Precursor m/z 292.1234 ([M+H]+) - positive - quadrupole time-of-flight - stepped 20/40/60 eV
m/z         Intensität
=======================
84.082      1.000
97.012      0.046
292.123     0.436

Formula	C13H17N5OS
Precursor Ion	C13H18N5OS+
Rdbe	8
Smiles	O=C(NCc1ccsc1)c1ncn(C2CCCNC2)n1
